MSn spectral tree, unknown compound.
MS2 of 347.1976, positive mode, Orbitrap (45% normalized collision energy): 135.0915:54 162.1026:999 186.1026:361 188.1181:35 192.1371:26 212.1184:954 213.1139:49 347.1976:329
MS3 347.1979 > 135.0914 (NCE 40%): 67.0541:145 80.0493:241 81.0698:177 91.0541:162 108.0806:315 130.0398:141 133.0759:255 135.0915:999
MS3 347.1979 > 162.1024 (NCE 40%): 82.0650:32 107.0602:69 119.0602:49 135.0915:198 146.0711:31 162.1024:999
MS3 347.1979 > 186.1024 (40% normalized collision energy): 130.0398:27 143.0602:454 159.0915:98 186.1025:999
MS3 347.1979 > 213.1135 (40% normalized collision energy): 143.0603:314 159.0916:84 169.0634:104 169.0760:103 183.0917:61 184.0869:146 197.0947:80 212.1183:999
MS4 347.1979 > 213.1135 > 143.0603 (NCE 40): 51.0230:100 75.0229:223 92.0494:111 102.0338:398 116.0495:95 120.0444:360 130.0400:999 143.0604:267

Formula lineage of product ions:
C20H23N6+ -(C11H11N3)-> C9H12N3+
C20H23N6+ -(C9H11N3)-> C11H12N3+
C20H23N6+ -(C8H10N2)-> C12H13N4+ -(C3H6N2)-> C9H7N2+
What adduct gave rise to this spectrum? [M+H]+
Anyone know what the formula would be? C20H22N6
Can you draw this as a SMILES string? Cc1nc2ccccc2nc1N1CCN(c2ncnc3c2CCC3)CC1
